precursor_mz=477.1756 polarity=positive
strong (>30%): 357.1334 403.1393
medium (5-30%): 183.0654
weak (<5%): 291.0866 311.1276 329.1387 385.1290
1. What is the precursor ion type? [M+H]+
2. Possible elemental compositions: C26H31ClFO3P (0.0 ppm), C24H28O10 (+0.2 ppm), C20H27ClF6N2O2 (+3.8 ppm); 154 CHNOPSFCl formulas within 5 ppm
3. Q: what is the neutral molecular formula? C24H28O10
4. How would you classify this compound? Terpene lactones
5. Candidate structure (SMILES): COC(=O)C1(O)C(OC(C)=O)CCC2C3(CC(c4ccoc4)OC3=O)C(C)=CCC21C(=O)OC
6. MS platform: Orbitrap ID-X
7. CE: 20% (normalized)
